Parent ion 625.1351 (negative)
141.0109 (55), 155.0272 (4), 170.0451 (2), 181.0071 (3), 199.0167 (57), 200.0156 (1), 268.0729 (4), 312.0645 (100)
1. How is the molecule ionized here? [2M-H]-
2. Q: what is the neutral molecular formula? C14H16ClNO5
3. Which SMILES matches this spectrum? C1OCCN(C(=O)COc2ccc(Cl)c(C)c2)C1C(=O)O
4. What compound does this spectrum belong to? 4-[2-(4-chloro-3-methylphenoxy)acetyl]morpholine-3-carboxylic acid
5. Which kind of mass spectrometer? Bruker timsTOF Pro 2
6. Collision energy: stepped 20/40/60 eV
7. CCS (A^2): 237.3
